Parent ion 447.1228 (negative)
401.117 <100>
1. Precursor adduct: [M+HCOO]-
2. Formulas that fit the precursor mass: C20H22N2O5S (-0.9 ppm), C18H19ClF4N4 (+2.9 ppm), C13H20ClFN10S (-4.9 ppm); 92 CHNOPSFCl formulas within 5 ppm
3. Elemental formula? C20H22N2O5S
4. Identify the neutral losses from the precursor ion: CH2O2 (formic acid from the adduct) to 401.117
5. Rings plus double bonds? 11
6. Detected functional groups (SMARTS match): amide; aniline nitrogen; sulfonamide; benzene ring
7. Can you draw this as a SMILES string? c12ccc(NC(=O)c3ccc4c(c3)OCO4)cc1N(S(=O)(=O)CCC)CCC2
8. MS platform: Orbitrap ID-X
9. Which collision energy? NCE 15
